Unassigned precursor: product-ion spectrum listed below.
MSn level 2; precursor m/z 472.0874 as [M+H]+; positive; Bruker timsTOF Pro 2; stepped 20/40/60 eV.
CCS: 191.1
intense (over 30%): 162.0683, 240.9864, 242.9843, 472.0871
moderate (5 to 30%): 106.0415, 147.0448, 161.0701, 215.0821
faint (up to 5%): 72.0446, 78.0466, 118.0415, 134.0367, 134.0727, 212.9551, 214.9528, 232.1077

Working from [M+H]+: M = 472.0874 - 1.0073 = 471.0801 Da.
Allowing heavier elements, C22H22BrN3O4 fits at +1.6 ppm (RDBE 13).
Assign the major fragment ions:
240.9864 C10H10BrO2+, loss of C12H13N3O2
215.0821 C12H11N2O2+, loss of C10H12BrNO2
161.0701 C9H9N2O+, loss of C13H14BrNO3
Assign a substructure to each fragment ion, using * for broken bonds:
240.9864 *C(C)c1cc2c(cc1Br)OCCO2
215.0821 *C(=O)CCn1cnc2c(C)cccc2c1=O
161.0701 *n1cnc2c(C)cccc2c1=O
This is N-[1-(7-bromo-2,3-dihydro-1,4-benzodioxin-6-yl)ethyl]-3-(8-methyl-4-oxo-3,4-dihydroquinazolin-3-yl)propanamide (C22H22BrN3O4): Cc1cccc2c(=O)n(CCC(=O)NC(C)c3cc4c(cc3Br)OCCO4)cnc12
